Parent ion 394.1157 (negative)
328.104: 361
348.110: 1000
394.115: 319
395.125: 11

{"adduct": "[M+HCOO]-", "formula": "C15H19ClF3N3O", "fragments": "348.110 C15H18ClF3N3O-", "groups": "tertiary amine, urea, benzene ring, pyrrolidine, trifluoromethyl, aryl chloride", "smiles": "O=C(NCc1ccc(Cl)cc1)NCC1CCN(CC(F)(F)F)C1", "instrument": "Bruker timsTOF Pro 2", "collision_energy": "20 eV", "ccs": "189.7"}
